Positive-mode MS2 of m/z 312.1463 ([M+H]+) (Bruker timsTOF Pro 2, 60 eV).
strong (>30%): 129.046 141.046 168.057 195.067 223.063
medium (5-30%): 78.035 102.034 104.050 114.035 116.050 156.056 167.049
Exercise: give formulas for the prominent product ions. 223.063 C12H7N4O+, 195.067 C11H7N4+, 78.035 C5H4N+
Fragment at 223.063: C12H7N4O+
Loss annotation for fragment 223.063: C4H11NO
Formula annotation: C16H17N5O2
Does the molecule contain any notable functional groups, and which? amide; alcohol; pyridine; pyrazole; pyrimidine
Predicted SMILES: CC(CCO)NC(=O)c1cnn2c(-c3cccnc3)ccnc12
What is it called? N-(4-hydroxybutan-2-yl)-7-(pyridin-3-yl)pyrazolo[1,5-a]pyrimidine-3-carboxamide
